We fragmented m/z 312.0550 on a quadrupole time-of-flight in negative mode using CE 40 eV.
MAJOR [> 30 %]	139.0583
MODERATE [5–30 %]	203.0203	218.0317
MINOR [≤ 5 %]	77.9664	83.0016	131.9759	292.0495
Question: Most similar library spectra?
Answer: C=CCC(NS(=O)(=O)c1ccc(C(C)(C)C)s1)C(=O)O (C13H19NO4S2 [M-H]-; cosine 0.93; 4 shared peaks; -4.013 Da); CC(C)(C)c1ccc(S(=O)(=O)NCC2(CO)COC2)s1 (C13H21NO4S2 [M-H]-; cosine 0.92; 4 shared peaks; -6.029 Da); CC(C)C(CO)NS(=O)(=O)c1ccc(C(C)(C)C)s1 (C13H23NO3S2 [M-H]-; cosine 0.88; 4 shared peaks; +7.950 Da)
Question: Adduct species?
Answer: [M-H]-
Question: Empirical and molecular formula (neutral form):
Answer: C11H17F2NO3S2
Question: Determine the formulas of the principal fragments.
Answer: 218.0317 C8H12NO2S2-; 203.0203 C8H11O2S2-; 139.0583 C8H11S-
Question: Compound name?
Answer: 5-tert-butyl-N-(2,2-difluoro-3-hydroxypropyl)thiophene-2-sulfonamide
Question: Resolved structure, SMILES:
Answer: CC(C)(C)c1ccc(S(=O)(=O)NCC(F)(F)CO)s1
